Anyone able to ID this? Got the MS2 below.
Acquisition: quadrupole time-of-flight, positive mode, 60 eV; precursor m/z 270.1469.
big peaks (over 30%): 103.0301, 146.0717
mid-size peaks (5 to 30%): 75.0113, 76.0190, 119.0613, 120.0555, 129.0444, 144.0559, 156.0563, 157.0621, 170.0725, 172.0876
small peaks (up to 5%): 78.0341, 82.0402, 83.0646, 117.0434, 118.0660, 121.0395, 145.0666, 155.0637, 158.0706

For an [M+H]+ ion, the uncharged species has mass 270.1469 - 1.0073 = 269.1396 Da.
Accurate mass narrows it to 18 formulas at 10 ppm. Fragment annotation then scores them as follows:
C10H16FN7O -1.5 ppm, 75%
C13H15N7 +2.7 ppm, 93%
C10H19N7S -9.8 ppm, 72%
C13H15N7 is favoured by the fragmentation data (+2.7 ppm; RDBE 10).
Breaking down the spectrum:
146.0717 C8H8N3+, loss of C5H8N4
144.0559 C8H6N3+, loss of C5H10N4
119.0613 C7H7N2+, loss of C6H9N5
103.0301 C6H3N2+, loss of C7H13N5
76.0190 C5H2N+, loss of C8H14N6
Here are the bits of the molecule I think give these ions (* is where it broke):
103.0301 *c1cc(C#N)ccn1
76.0190 *c1ccnc(*)c1
Verdict: N#Cc1ccnc(N2CCN(Cc3nc[nH]n3)CC2)c1 (formula C13H15N7).
